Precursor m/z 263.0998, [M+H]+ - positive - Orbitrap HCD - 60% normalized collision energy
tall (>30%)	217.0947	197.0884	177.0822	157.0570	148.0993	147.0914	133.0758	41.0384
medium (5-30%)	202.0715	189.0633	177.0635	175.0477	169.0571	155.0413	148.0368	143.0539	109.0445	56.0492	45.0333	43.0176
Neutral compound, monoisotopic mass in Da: 262.0929
From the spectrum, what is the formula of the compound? C11H13F3N2O2
Peak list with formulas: 197.0884 C10H11F2N2+, 157.0570 C7H7F2N2+, 147.0914 C9H11N2+
Total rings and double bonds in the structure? 5
Suggested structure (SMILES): C(=O)(O)C(CC)n1nc(C(F)(F)F)c2c1CCC2
